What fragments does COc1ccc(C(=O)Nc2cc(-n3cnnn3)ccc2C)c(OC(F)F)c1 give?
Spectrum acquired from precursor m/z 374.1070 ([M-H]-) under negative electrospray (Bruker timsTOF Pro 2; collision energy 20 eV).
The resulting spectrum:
|m/z|RA|ion|
|-----|-----|-----|
|146.0733|0.13||
|172.0510|0.02||
|263.0708|0.05||
|278.0937|0.07||
|296.1050|0.33||
|324.1109|1.00|C16H14N5O3-|
|346.1011|0.03||
|374.1077|0.26|C17H14F2N5O3-|
